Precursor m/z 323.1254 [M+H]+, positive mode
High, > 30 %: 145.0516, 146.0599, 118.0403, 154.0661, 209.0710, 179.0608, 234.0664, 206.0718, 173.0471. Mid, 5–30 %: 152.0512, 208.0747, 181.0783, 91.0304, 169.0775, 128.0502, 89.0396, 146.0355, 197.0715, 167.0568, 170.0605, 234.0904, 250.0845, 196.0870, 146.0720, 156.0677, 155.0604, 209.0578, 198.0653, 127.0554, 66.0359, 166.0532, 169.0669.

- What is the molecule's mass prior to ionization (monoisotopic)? 322.1178
- Provide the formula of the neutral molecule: C16H14N6O2
- Calculated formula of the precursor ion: C16H15N6O2+
- Assigned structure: n1(-c2cc(C(=O)Nc3cc(C(N)=O)ccc3C)ccn2)cncn1
- MS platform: Bruker timsTOF Pro 2
- CE: 60 eV
- CCS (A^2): 143.4
